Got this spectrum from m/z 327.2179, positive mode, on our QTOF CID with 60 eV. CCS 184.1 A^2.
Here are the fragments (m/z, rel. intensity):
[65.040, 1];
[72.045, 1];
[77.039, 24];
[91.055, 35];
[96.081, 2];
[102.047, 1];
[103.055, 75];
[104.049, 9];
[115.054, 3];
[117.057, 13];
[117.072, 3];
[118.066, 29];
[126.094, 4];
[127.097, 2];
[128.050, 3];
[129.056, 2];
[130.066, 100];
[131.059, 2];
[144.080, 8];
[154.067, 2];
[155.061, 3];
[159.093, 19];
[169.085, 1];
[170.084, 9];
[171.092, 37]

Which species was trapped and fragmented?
[M+H]+
Which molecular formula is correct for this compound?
C19H26N4O
Give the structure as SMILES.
Cc1ncc(CNCC2CN3CCCC3CO2)n1-c1ccccc1
